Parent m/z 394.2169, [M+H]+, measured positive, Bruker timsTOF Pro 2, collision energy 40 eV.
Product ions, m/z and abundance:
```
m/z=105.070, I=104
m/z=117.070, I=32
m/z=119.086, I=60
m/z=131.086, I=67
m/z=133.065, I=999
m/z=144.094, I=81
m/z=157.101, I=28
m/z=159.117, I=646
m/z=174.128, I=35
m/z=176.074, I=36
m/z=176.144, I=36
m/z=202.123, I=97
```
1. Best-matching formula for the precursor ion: C20H32N3O3S+
2. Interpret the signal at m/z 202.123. C13H16NO+
3. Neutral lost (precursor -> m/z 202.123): C7H16N2O2S
4. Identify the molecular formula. C20H31N3O3S
5. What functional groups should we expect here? sulfonamide; urea; benzene ring; piperidine; pyrrolidine
6. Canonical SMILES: Cc1ccc(C2CCN(C(=O)NCC3CCN(S(C)(=O)=O)CC3)C2)c(C)c1
